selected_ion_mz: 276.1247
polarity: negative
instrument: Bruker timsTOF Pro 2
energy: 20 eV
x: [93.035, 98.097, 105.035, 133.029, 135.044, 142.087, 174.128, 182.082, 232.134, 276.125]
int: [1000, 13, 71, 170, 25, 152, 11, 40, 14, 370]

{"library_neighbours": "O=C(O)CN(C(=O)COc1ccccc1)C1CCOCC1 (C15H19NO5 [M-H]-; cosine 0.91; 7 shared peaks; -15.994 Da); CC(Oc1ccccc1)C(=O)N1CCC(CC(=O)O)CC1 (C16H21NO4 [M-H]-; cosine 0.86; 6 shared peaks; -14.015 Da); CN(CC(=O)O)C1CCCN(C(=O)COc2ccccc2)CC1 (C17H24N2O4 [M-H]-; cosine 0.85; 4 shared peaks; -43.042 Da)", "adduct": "[M-H]-", "neutral_mass": "277.1314", "formula": "C15H19NO4", "groups": "carboxylic acid, amide, benzene ring, piperidine", "smiles": "CC1CCCN(C(=O)COc2ccccc2)C1C(=O)O"}
